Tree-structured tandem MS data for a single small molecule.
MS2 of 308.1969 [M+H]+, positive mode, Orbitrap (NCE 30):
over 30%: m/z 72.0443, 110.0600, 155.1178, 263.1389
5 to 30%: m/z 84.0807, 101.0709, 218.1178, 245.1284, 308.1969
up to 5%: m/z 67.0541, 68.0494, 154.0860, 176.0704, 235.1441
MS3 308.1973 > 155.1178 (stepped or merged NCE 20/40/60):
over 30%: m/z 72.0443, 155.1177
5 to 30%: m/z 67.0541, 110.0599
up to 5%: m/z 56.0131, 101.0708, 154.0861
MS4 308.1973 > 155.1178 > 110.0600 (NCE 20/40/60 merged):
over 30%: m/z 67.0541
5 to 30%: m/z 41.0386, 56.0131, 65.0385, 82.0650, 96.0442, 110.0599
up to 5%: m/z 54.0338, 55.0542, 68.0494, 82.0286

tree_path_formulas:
C16H26N3O3+ -(C8H11NO2)-> C8H15N2O+ -(C2H7N)-> C6H8NO+
1. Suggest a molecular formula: C16H25N3O3
2. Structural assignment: COc1cc(NC2CCCN(C(=O)N(C)C)C2)cc(OC)c1
